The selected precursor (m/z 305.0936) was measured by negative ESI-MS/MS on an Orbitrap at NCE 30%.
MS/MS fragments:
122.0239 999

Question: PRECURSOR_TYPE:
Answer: [M-H]-
Question: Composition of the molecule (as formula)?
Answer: C18H14N2O3
Question: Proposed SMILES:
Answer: O=C(COC(=O)c1cccnc1)Nc1ccc2ccccc2c1
